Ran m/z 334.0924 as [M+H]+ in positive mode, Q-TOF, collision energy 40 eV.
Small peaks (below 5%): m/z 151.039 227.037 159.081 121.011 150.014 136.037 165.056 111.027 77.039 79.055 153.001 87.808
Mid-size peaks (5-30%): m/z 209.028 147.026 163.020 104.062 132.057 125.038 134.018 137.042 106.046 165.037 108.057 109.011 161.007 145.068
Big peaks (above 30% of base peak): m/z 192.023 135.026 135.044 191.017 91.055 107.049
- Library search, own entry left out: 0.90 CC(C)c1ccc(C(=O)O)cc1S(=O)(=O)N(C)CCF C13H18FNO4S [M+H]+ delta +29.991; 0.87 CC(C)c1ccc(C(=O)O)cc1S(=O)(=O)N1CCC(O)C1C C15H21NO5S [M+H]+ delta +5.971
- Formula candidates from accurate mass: C14H17F2NO4S (+1.5 ppm), C10H22ClFN3O2PS (+2.5 ppm), C7H12ClF4N9 (+3.3 ppm), C12H23Cl2FNO2P (+7.1 ppm); 72 CHNOPSFCl formulas within 10 ppm
- Anyone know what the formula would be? C14H17F2NO4S
- Resolved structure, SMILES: CC(C)c1ccc(C(=O)O)cc1S(=O)(=O)N1CC(F)C(F)C1
